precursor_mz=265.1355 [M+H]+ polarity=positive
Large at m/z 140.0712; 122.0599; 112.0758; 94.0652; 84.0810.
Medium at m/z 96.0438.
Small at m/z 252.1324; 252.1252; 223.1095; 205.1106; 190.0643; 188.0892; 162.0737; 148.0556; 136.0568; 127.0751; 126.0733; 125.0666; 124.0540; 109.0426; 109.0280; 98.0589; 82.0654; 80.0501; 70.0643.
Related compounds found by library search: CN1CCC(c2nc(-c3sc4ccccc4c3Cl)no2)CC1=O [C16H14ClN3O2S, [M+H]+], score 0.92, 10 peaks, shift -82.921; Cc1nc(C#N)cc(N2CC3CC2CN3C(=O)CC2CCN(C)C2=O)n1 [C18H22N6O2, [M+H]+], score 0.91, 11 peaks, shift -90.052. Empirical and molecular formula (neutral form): C14H17FN2O2. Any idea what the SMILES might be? Cc1cc(NC(=O)C2CCN(C)C(=O)C2)ccc1F. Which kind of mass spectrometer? Bruker timsTOF Pro 2. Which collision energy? 40 eV. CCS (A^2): 166.0.
